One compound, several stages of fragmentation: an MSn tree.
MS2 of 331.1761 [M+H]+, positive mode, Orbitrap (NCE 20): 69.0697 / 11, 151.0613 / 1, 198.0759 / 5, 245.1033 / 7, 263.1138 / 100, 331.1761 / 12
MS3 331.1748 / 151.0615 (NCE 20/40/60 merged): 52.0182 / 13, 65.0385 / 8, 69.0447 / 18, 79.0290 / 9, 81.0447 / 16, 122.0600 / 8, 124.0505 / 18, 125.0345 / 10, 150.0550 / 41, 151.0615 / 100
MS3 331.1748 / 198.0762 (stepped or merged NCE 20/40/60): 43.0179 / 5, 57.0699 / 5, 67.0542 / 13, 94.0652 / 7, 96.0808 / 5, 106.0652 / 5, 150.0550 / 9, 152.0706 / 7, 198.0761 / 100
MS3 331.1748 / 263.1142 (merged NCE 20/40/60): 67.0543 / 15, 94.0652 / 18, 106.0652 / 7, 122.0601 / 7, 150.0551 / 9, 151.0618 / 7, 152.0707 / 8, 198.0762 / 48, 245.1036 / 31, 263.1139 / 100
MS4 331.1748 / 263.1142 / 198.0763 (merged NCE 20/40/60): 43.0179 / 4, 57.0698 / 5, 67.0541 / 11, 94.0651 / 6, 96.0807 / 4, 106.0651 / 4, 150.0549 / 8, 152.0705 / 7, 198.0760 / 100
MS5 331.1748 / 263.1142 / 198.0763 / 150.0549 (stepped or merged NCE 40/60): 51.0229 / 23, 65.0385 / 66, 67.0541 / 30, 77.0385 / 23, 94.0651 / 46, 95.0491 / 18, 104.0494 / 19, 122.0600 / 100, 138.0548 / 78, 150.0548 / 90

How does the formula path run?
C17H23N4O3+, minus C11H16O2 gives C6H7N4O+
C17H23N4O3+, minus C5H8 gives C12H15N4O3+
Question: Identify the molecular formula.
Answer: C17H22N4O3
Question: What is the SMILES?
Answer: CC(C1CC1)n1nccc1NC(=O)c1coc(C2CCOCC2)n1
